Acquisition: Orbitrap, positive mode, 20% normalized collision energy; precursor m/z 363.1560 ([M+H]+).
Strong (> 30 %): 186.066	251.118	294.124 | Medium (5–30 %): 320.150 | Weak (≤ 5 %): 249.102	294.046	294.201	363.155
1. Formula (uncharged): C19H18N6O2
2. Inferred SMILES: NC(=O)N1CCc2cc(NC(=O)c3ccccc3Cn3cncn3)ccc21
